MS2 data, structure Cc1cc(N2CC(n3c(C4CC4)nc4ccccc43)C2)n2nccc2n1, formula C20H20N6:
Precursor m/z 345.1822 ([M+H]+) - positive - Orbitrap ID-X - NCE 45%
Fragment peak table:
major: m/z 161.082 / 171.092 / 185.107 / 187.098 / 197.107 / 345.182
moderate: m/z 119.060 / 146.071 / 156.068 / 160.087 / 169.076 / 172.074
